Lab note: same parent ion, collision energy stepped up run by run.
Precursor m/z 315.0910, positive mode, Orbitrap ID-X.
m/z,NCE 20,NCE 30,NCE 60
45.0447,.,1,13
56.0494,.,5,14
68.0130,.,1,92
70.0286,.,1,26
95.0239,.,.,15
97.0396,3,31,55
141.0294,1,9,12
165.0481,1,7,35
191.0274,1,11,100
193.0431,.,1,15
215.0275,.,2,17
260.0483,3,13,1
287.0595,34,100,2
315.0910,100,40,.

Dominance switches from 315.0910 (C15H15N4O2S+) to 191.0274 (C9H7N2OS+) across the collision energy range.
Q: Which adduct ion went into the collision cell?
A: [M+H]+
Q: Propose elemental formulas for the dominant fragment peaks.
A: 287.0595 C13H11N4O2S+, 193.0431 C9H9N2OS+, 191.0274 C9H7N2OS+, 165.0481 C8H9N2S+, 97.0396 C4H5N2O+, 95.0239 C4H3N2O+
Q: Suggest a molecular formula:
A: C15H14N4O2S
Q: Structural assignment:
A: CCOc1cc(C(=O)Nc2nc3c(C)cccc3s2)ncn1
